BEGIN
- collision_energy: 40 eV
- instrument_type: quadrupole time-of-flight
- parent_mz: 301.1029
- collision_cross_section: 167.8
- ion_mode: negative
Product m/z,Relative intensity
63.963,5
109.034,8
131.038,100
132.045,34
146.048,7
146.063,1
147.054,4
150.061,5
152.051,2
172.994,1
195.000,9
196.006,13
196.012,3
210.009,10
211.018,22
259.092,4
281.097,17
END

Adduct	[M-H]-
Formula	C13H19FN2O3S
Groups	amide, sulfonamide, benzene ring, aryl fluoride
Smiles	CCC(C)(C)NS(=O)(=O)c1ccc(F)c(NC(C)=O)c1
